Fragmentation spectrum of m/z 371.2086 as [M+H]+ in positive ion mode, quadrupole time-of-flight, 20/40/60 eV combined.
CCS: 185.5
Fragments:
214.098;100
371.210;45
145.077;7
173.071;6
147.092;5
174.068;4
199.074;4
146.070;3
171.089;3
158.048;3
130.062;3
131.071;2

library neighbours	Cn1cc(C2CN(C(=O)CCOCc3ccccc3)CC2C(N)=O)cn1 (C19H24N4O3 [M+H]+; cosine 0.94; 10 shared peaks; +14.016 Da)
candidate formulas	C11H28FN8O3P (+2.0 ppm), C20H26N4O3 (+2.2 ppm), C16H31FO8 (+2.8 ppm), C15H26F4N4O2 (+5.8 ppm), C16H32ClFN2O4 (-5.8 ppm); 56 CHNOPSFCl formulas within 10 ppm
formula	C20H26N4O3
fragments	214.098 C12H12N3O+
smiles	Cc1ccc(-n2nc(C)cc2NC(=O)N2CCOC3(CCCOC3)C2)cc1
